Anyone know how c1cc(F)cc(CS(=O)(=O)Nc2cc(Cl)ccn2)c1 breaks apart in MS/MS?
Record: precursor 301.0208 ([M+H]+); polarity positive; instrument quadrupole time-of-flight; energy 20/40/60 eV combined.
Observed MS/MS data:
301.021	2	C12H11ClFN2O2S+
237.059	10
174.973	3	C5H4ClN2OS+
109.045	100	C7H6F+
83.029	12
